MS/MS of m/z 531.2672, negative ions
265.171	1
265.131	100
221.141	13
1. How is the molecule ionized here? [2M-H]-
2. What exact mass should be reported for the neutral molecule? 266.1379
3. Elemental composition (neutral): C12H18N4O3
4. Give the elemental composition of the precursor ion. C24H35N8O6-
5. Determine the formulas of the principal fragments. 265.131 C12H17N4O3-, 221.141 C11H17N4O-
6. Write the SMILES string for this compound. CCC1C(C(=O)Nc2cc(C(=O)O)[nH]n2)CCN1C
7. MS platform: Bruker timsTOF Pro 2
8. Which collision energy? 20 eV
9. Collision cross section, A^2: 242.9
